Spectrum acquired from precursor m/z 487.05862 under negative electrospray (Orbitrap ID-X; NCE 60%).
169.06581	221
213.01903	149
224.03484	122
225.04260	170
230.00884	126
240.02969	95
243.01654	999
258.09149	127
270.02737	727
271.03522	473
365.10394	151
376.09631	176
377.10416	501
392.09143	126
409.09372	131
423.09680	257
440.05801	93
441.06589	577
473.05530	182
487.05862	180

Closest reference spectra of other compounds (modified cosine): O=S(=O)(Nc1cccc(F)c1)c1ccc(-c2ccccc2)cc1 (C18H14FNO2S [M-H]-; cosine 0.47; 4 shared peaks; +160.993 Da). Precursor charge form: [M-H]-. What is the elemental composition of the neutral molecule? C25H16N2O7S. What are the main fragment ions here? 441.06589 C25H15NO5S-, 440.05801 C25H14NO5S-, 271.03522 C13H7N2O5-, 270.02737 C13H6N2O5-, 240.02969 C13H6NO4-, 224.03484 C13H6NO3-, 169.06581 C12H9O-. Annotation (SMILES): O=c1c2cc([N+](=O)[O-])ccc2oc2cc(NS(=O)(=O)c3ccc(-c4ccccc4)cc3)cc(O)c12. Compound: PGAM1-IN-2.
